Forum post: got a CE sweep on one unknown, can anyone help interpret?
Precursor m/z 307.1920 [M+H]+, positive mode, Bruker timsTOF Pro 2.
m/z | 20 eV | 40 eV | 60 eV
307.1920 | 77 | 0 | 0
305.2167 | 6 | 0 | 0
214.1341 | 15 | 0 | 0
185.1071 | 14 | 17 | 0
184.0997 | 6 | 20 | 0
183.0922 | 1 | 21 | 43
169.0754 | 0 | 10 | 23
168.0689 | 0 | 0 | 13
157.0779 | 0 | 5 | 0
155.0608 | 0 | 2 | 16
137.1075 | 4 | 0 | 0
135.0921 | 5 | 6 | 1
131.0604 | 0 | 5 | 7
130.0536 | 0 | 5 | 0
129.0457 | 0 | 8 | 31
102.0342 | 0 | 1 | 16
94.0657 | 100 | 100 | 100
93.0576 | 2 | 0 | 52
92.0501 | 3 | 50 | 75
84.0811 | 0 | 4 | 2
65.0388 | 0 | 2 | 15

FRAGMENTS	214.1341 C13H16N3+, 185.1071 C12H13N2+, 184.0997 C12H12N2+, 183.0922 C12H11N2+, 169.0754 C11H9N2+, 168.0689 C11H8N2+, 155.0608 C10H7N2+, 129.0457 C8H5N2+
FORMULA	C19H22N4
SMILES	CN(Cc1cccnc1)CC1CCN(c2ccc(C#N)cc2)C1
